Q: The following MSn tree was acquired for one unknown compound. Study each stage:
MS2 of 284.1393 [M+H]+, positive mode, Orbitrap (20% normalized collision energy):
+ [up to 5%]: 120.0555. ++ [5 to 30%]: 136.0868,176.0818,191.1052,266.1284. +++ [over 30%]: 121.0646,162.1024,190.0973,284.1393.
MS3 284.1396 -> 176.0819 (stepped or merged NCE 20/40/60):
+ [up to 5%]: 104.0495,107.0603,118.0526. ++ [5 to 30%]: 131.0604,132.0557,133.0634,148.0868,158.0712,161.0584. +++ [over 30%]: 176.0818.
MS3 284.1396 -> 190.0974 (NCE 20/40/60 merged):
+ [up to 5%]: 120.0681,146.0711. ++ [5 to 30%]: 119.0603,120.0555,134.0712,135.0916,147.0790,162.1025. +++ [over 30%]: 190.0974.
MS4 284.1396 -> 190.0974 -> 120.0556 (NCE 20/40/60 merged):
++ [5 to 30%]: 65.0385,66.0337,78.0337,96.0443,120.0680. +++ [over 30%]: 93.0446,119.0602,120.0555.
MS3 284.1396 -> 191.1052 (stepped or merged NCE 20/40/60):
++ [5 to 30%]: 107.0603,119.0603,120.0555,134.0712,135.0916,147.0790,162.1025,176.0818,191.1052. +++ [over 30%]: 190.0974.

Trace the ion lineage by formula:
C16H18N3O2+ -(C7H8O)-> C9H10N3O+
C16H18N3O2+ -(C6H6O)-> C10H12N3O+ -(C4H6O)-> C6H6N3+
C16H18N3O2+ -(C6H5O)-> C10H13N3O+
1. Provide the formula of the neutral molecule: C16H17N3O2
2. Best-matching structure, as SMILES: CC(Oc1ccccc1)C(=O)Nc1nccnc1C1CC1
